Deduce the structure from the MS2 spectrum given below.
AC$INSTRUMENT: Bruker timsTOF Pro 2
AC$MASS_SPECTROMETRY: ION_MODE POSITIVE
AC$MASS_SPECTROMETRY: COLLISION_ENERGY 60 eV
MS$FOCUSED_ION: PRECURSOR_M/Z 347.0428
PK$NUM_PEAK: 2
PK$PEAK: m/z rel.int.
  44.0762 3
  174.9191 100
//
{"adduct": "[M+H]+", "formula": "C13H19BrN2O2S", "smiles": "c1cc(Br)sc1CNC(=O)NC1CCOC(C)(C)C1"}
